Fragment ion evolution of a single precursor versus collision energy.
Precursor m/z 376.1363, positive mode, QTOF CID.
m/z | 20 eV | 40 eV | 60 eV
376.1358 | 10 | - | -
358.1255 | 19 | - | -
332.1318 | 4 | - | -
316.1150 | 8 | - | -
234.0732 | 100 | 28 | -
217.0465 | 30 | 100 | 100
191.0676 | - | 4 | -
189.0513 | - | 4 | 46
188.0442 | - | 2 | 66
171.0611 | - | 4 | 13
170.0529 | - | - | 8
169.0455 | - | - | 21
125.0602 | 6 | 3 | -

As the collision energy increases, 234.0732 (C13H10F2NO+) gives way to 217.0465 (C13H7F2O+) as the dominant ion.
{"adduct": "[M+H]+", "formula": "C20H19F2NO4", "smiles": "O=C(O)CC1(NC(=O)c2ccc(-c3ccc(F)cc3)cc2F)CCOCC1"}
